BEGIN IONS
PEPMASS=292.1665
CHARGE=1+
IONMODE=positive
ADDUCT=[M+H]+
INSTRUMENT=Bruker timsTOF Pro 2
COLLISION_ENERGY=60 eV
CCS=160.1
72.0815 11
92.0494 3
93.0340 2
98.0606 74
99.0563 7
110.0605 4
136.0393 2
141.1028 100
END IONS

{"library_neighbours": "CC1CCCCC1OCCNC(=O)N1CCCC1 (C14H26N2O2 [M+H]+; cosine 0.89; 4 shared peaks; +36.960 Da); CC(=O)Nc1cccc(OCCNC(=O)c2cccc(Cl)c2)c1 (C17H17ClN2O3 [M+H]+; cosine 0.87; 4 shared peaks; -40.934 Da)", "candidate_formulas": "C14H26ClNO3 (-3.1 ppm), C15H21N3O3 (+3.2 ppm), C10H21F4N3O2 (+7.7 ppm), C15H24ClF2N (+9.2 ppm), C10H19F2N7O (-9.2 ppm); 15 CHNOPSFCl formulas within 10 ppm", "formula": "C15H21N3O3", "smiles": "N(C(C)=O)c1cccc(OCCNC(=O)N2CCCC2)c1"}
